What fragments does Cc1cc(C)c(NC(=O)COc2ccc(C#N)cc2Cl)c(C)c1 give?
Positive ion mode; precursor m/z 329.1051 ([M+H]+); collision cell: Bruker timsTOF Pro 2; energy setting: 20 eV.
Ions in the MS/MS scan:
| m/z | rel. int. | ion |
|---|---|---|
| 329.1059 | 100 | C18H18ClN2O2+ |
| 134.0969 | 69 | C9H12N+ |
| 177.1153 | 68 |  |
| 176.1077 | 38 | C11H14NO+ |
| 148.1127 | 18 | C10H14N+ |
| 161.0842 | 16 |  |
| 162.0910 | 9 | C10H12NO+ |
| 119.0860 | 5 | C9H11+ |
| 136.1120 | 4 | C9H14N+ |
| 133.1012 | 3 |  |
| 301.1118 | 2 | C17H18ClN2O+ |
CCS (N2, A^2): 181.3
